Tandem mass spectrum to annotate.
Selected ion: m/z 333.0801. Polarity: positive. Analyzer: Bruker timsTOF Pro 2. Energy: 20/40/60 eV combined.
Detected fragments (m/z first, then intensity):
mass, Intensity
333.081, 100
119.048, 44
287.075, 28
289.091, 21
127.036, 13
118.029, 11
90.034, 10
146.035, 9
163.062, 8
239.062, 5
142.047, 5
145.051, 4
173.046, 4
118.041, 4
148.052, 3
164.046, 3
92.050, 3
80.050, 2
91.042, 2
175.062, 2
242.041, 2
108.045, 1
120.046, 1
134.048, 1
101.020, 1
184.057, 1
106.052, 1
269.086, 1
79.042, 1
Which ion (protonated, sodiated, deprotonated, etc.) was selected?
[M+H]+
What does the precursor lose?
CO2 (carbon dioxide) to 289.091, CH2O2 (formic acid (or H2O + CO)) to 287.075
Chemical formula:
C15H10F2N4O3
What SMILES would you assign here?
O=C(NC(C(=O)O)c1cc(F)ccc1F)c1ccc2[nH]nnc2c1
Common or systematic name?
2-[(1H-1,2,3-benzotriazol-5-yl)formamido]-2-(2,5-difluorophenyl)acetic acid
